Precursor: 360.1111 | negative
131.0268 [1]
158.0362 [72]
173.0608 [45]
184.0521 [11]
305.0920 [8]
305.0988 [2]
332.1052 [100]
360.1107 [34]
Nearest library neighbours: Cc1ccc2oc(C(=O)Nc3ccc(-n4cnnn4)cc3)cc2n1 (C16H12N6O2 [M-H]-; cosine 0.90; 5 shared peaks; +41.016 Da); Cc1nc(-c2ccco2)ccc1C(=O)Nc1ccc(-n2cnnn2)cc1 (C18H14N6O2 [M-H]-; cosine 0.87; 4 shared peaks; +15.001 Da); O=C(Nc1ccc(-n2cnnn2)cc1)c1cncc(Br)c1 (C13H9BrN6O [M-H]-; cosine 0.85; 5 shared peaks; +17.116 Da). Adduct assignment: [M-H]-. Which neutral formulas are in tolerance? C19H15N5O3 (+2.5 ppm), C9H22ClFN7O3P (-2.9 ppm), C13H17F2N5O5 (-3.9 ppm), C14H23F4NOS2 (+7.4 ppm); 86 CHNOPSFCl formulas within 10 ppm. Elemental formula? C19H15N5O3. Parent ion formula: C19H14N5O3-. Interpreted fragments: 173.0608 C11H9O2-. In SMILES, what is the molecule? Cc1ccc2c(=O)cc(C(=O)Nc3ccc(-n4ncnn4)cc3)oc2c1C. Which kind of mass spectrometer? Bruker timsTOF Pro 2. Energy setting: 20 eV. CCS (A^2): 191.5.
